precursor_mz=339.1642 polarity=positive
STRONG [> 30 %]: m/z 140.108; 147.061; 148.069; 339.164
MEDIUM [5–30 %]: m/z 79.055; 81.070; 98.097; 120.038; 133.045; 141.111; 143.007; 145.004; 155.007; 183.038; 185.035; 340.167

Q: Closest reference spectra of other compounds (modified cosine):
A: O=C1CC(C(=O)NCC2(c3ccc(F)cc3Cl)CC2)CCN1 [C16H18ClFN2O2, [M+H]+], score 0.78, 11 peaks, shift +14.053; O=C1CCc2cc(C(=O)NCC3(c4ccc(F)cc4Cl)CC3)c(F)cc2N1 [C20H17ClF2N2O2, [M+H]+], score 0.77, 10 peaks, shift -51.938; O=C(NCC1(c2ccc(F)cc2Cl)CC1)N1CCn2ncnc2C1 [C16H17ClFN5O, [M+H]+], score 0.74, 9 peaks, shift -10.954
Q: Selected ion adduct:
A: [M+H]+
Q: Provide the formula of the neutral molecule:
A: C18H24ClFN2O
Q: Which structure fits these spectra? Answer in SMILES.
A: Fc1ccc(C2(CNC3CCC(NC(C)=O)CC3)CC2)c(Cl)c1
Q: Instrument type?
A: Bruker timsTOF Pro 2
Q: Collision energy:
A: stepped 20/40/60 eV
Q: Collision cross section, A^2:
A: 186.1
